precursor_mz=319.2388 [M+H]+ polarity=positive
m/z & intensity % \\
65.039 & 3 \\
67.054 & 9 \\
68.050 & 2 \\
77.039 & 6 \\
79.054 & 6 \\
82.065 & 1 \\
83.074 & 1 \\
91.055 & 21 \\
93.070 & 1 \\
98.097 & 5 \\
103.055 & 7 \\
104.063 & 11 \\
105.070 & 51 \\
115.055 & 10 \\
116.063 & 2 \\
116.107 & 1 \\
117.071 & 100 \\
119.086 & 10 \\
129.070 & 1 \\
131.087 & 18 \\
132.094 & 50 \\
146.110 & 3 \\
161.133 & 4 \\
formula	C19H30N2O2
fragments	132.094 C10H12+; 117.071 C9H9+; 91.055 C7H7+
diagnostic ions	91.055 = benzyl/tropylium, 77.039 = phenyl
smiles	CCC(C)(C)c1ccc(CNC(=O)N(C)CC2CC(O)C2)cc1
instrument	Bruker timsTOF Pro 2
collision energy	60 eV
ccs	186.7
